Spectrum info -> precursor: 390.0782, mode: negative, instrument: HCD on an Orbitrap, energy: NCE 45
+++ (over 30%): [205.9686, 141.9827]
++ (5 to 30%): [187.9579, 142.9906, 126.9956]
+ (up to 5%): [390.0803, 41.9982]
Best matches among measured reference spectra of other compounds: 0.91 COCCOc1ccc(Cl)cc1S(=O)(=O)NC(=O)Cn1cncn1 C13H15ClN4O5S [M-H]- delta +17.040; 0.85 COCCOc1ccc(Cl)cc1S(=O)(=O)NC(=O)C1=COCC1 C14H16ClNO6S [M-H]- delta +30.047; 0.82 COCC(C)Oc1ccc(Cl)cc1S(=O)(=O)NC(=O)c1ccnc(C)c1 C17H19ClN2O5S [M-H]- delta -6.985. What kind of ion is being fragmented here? [M-H]-. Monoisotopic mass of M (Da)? 391.0856. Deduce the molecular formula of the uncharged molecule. C16H22ClNO6S. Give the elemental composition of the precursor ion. C16H21ClNO6S-. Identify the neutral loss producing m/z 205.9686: C10H16O3. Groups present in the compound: amide, methoxy, sulfonamide, benzene ring, aryl chloride. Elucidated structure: COCC(C)Oc1ccc(Cl)cc1S(=O)(=O)NC(=O)C1CCCOC1.
